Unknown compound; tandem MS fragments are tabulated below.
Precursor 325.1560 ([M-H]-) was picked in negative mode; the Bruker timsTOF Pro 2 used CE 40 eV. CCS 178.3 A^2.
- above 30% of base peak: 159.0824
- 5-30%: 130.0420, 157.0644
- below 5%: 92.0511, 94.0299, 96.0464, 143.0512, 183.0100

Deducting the [M-H]- adduct from the precursor gives 325.1560 + 1.0073 = 326.1633 Da.
Within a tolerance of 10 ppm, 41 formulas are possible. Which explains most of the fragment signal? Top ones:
C19H22N2O3 +0.7 ppm, 100%
C12H22N8OS -1.4 ppm, 100%
C9H20F2N8O3 +1.9 ppm, 100%
C16H23FN2O4 -2.8 ppm, 100%
C14H23ClN6O +3.3 ppm, 100%
C19H22N2O3 or C12H22N8OS? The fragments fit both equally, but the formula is C19H22N2O3 (+0.7 ppm, RDBE 10).
Main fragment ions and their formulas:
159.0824 C11H11O-, loss of C8H10N2O2
157.0644 C11H9O-, loss of C8H12N2O2
130.0420 C9H6O-, loss of C10H15N2O2
96.0464 C5H6NO-, loss of C14H15NO2
Portions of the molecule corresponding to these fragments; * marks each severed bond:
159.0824 *C1CC12CCOc1ccccc12
157.0644 *C1CC12CCOc1ccccc12
130.0420 *C1(*)CCOc2ccccc21
96.0464 *c1c(C)noc1C
Annotation: Cc1noc(C)c1CCNC(=O)C1CC12CCOc1ccccc12, C19H22N2O3
